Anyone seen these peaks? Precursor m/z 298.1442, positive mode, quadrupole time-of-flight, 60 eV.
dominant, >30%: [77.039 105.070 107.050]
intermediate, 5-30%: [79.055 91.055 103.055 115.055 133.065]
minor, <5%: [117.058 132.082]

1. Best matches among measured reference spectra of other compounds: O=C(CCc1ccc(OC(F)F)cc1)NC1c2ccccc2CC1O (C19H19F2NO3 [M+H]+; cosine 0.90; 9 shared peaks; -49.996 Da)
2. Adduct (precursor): [M+H]+
3. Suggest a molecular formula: C18H19NO3
4. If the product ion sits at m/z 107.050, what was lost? C11H13NO2
5. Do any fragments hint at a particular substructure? 107.050 = hydroxybenzyl, 91.055 = benzyl/tropylium, 77.039 = phenyl
6. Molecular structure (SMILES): O=C(CCc1ccc(O)cc1)NC1c2ccccc2CC1O
